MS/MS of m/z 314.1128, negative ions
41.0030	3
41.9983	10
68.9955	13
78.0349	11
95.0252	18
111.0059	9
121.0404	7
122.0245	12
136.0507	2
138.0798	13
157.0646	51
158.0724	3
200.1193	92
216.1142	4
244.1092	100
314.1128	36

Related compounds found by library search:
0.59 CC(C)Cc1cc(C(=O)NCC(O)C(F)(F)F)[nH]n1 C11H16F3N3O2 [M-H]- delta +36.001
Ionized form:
[M-H]-
Give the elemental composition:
C14H16F3N3O2
Any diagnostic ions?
41.9983 = cyanate
Deduced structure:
C1(CC(C)C)=NN(C(=O)c2ccncc2)C(O)(C(F)(F)F)C1
Instrument:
Orbitrap ID-X, MSn scans merged into one pseudo-MS2
Energy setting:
stepped or merged NCE 20/30/40/60
